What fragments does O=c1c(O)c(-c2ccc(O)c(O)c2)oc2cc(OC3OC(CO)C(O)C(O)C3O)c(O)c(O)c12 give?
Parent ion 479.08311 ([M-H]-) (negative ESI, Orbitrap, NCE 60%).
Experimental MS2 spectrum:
peak_mz Int. label
110.00044 0.28 C5H2O3-
137.99530 0.18
139.00319 0.55
165.99020 0.59
166.99799 0.34
271.02387 0.18 C14H7O6-
316.02084 0.20 C15H8O8-
317.02878 1.00 C15H9O8-
